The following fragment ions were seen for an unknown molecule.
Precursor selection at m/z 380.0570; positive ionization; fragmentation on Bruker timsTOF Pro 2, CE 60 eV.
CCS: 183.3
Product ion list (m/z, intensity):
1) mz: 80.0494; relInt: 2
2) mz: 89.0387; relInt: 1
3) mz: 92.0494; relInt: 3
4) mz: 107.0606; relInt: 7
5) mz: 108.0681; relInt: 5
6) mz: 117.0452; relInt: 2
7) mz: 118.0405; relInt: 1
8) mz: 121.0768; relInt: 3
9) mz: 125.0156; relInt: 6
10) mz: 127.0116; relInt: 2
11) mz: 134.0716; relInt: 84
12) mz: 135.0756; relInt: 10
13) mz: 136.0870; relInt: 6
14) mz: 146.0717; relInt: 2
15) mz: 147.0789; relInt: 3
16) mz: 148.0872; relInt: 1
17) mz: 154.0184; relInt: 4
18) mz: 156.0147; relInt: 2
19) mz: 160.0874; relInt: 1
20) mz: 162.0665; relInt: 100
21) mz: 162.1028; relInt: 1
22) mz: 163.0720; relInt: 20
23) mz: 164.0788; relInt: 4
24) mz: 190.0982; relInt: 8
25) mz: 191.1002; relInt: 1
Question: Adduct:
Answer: [M+H]+
Question: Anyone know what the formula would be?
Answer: C17H15Cl2N3O3
Question: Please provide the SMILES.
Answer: O=C1CN(C(=O)C(C)Oc2cccc(Cl)c2Cl)c2nccc(C)c2N1
Question: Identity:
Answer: 4-[2-(2,3-dichlorophenoxy)propanoyl]-8-methyl-1H,2H,3H,4H-pyrido[2,3-b]pyrazin-2-one
